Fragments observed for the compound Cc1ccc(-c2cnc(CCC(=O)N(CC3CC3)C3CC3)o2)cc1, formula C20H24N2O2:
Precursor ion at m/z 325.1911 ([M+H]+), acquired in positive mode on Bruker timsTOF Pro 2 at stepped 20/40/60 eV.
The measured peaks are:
91.055=7 (C7H7+)
115.055=10
117.071=64
119.050=7 (C8H7O+)
131.086=4
172.076=51 (C11H10NO+)
186.092=3 (C12H12NO+)
214.088=100 (C13H12NO2+)
253.135=3 (C16H17N2O+)
271.146=3 (C16H19N2O2+)
325.191=41 (C20H25N2O2+)
Collision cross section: 185.6
